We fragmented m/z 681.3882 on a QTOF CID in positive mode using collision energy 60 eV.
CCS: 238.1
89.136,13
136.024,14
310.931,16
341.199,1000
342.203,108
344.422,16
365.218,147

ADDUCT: [2M+H]+
NEUTRAL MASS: 340.1899
FORMULA: C19H24N4O2
RDBE: 10
